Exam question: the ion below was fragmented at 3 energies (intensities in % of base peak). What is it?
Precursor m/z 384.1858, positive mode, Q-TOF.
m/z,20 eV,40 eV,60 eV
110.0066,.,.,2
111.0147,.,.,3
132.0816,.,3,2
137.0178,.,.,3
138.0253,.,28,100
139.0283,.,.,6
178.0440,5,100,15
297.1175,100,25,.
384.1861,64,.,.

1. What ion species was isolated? [M+H]+
2. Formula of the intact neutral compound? C20H25N5OS
3. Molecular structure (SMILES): Cn1cc(-c2csc(CNc3ccc(CCN4CCOCC4)cc3)n2)cn1
4. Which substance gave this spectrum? N-{[4-(1-methyl-1H-pyrazol-4-yl)-1,3-thiazol-2-yl]methyl}-4-[2-(morpholin-4-yl)ethyl]aniline
